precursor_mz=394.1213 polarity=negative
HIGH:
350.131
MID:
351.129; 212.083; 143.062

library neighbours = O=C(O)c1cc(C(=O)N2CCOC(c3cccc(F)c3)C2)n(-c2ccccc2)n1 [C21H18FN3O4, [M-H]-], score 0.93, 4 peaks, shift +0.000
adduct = [M-H]-
formula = C21H18FN3O4
neutral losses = CO2 (carbon dioxide) to 350.131
groups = carboxylic acid; amide; benzene ring; morpholine; pyrazole; aryl fluoride
smiles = O=C(O)c1cc(C(=O)N2CCOC(c3ccccc3F)C2)n(-c2ccccc2)n1
instrument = Bruker timsTOF Pro 2
collision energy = 20 eV
ccs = 203.4
